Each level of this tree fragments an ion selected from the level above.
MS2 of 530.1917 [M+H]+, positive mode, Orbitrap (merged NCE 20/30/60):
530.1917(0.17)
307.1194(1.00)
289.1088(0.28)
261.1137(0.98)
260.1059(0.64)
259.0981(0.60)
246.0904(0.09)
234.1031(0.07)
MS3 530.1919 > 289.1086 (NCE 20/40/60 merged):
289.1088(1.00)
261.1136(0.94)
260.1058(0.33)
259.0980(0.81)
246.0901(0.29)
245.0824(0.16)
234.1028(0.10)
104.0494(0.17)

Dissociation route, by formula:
C28H23F3N7O+ -(C11H10F3N3)-> C17H13N4O+
What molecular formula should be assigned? C28H22F3N7O. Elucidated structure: Cc1cn(-c2cc(NC(=O)c3ccc(C)c(Nc4nccc(-c5cccnc5)n4)c3)cc(C(F)(F)F)c2)cn1. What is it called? Nilotinib.
